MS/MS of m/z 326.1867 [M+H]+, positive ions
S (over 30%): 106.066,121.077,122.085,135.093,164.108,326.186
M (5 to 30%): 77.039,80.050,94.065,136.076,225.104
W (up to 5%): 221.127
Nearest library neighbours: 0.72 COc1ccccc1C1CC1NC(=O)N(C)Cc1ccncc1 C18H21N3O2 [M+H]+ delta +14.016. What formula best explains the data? C19H23N3O2. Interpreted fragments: 164.108 C10H14NO+; 135.093 C8H11N2+; 122.085 C7H10N2+; 121.077 C7H9N2+; 106.066 C7H8N+. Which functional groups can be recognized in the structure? amide, methoxy, secondary amine, benzene ring, pyridine. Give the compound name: 1-(6-methoxy-1,2,3,4-tetrahydroquinolin-1-yl)-2-{[1-(pyridin-4-yl)ethyl]amino}ethan-1-one. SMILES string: COc1ccc2c(c1)CCCN2C(=O)CNC(C)c1ccncc1. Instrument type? Bruker timsTOF Pro 2. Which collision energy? stepped 20/40/60 eV. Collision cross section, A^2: 179.8.
